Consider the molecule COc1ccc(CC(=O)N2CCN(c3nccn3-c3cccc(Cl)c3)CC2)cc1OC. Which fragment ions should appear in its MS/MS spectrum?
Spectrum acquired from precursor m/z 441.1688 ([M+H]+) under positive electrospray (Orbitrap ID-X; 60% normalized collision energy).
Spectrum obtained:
+++, >30%: 151.075 [C9H11O2+]	194.048 [C9H9ClN3+]	220.064 [C11H11ClN3+]	263.106 [C13H16ClN4+]
++, 5-30%: 70.065 [C4H8N+]
